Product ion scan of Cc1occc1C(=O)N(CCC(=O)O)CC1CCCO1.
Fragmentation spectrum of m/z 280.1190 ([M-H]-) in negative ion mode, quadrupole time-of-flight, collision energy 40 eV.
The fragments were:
large [above 30% of base peak]: 81.034 [C5H5O-]	208.099 [C11H14NO3-]	124.039 [C6H6NO2-] | medium [5-30%]: 108.044 [C6H6NO-]	207.091 [C11H13NO3-]	123.029	134.093
